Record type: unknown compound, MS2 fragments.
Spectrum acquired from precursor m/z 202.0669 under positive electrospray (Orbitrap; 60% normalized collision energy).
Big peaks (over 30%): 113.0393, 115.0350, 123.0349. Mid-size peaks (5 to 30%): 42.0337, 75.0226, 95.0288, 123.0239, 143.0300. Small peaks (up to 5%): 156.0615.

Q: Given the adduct [M+H]+, what is the neutral mass? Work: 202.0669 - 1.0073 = 201.0596 Da.
5 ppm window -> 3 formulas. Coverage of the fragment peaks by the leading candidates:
C4H10ClF2N5 +1.7 ppm, 35%
C9H9F2NO2 -2.5 ppm, 85%
C12H8FNO +3.1 ppm, 29%
Under C9H9F2NO2, m/z 115.0350 reads as C6H5F2+; under C4H10ClF2N5 it has no valid formula.
C9H9F2NO2 explains the most fragment signal, so it is taken as the formula (-2.5 ppm, 5 rings plus double bonds).
Subformula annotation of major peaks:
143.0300 C7H5F2O+, loss of C2H5NO
123.0239 C7H4FO+, loss of C2H6FNO
115.0350 C6H5F2+, loss of C3H5NO2
95.0288 C6H4F+, loss of C3H6FNO2
75.0226 C6H3+, loss of C3H7F2NO2
42.0337 C2H4N+, loss of C7H6F2O2
Substructure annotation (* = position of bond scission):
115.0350 *c1ccc(F)cc1F
Verdict: 2-(2,4-difluorophenyl)-2-(methylamino)acetic acid, formula C9H9F2NO2, SMILES CNC(C(=O)O)c1ccc(F)cc1F.
